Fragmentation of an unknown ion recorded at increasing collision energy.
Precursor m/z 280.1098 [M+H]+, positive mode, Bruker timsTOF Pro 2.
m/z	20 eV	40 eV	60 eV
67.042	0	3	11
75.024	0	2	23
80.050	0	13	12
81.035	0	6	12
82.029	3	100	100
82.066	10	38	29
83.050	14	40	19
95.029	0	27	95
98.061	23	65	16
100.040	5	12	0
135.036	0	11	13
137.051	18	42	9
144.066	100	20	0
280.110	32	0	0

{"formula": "C13H14FN3O3", "smiles": "OCC1CC(O)CN1c1nc(-c2ccc(F)cc2)no1"}
